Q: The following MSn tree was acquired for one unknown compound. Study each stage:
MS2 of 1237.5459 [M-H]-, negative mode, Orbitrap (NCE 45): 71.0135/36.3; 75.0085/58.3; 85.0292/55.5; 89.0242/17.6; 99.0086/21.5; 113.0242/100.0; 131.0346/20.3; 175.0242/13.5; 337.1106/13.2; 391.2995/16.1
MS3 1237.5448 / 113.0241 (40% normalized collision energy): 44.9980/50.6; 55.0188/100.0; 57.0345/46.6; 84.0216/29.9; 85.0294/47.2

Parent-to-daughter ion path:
C57H89O29-, minus C52H84O26 gives C5H5O3-
Question: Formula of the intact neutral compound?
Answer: C57H90O29
Question: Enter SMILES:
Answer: CC1OC(OC2C(OC(=O)C34CCC(C)(C)CC3C3=CCC5C6(C)CC(O)C(OC7OC(C(=O)O)C(O)C(O)C7O)C(C)(CO)C6C(O)CC5(C)C3(C)CC4O)OC(CO)C2O)C(O)C(O)C1OC1OCC(O)C(OC2OCC(O)(CO)C2O)C1O
